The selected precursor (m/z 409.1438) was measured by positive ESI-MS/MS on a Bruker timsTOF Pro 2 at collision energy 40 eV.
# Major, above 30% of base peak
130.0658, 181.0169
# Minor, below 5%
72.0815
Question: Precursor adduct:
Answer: [M+H]+
Question: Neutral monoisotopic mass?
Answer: 408.1353
Question: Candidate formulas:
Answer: C17H29O7PS (-1.6 ppm), C22H21ClN4O2 (+3.0 ppm), C13H27Cl2FN4O5 (+5.6 ppm), C22H26F2OS2 (-6.8 ppm); 186 CHNOPSFCl formulas within 10 ppm
Question: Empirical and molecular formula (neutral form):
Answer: C22H21ClN4O2
Question: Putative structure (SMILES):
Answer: CCCN(Cc1nnc(-c2ccccc2Cl)o1)C(=O)Cc1c[nH]c2ccccc12
